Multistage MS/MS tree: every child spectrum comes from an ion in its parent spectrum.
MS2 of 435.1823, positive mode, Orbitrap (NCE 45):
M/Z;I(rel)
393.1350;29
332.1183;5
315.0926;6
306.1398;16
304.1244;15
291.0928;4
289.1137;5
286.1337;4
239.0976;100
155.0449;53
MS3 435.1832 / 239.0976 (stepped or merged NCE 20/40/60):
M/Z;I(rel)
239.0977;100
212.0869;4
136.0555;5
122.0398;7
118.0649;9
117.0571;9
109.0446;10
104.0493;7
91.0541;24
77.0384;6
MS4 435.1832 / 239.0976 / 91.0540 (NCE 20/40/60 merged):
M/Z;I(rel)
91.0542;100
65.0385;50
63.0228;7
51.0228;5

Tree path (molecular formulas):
C24H24FN4O3+, minus C9H12N2O3 gives C15H12FN2+, minus C8H5FN2 gives C7H7+
Q: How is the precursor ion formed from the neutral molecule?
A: [M+H]+
Q: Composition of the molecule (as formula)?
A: C24H23FN4O3
Q: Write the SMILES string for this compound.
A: CC1=C(C(=O)OC(C)C)C(c2cn(-c3ccccc3)nc2-c2ccc(F)cc2)NC(=O)N1
